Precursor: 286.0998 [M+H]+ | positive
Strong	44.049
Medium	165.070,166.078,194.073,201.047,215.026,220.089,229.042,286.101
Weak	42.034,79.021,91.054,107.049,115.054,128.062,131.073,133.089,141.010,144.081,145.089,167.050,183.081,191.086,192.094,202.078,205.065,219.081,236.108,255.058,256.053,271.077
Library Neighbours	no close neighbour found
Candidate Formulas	C12H13F2N3O3 (+0.1 ppm), C17H16ClNO (+1.7 ppm), C7H14ClF2N7O (+3.1 ppm), C15H15N3OS (-3.7 ppm), C9H14F3N3O4 (-3.9 ppm); 16 CHNOPSFCl formulas within 5 ppm
Formula	C17H16ClNO
Class	Dibenzoxepines
Smiles	CN1CC2c3ccccc3Oc3ccc(Cl)cc3C2C1
Name	Asenapine
Instrument	Orbitrap ID-X
Collision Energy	NCE 45
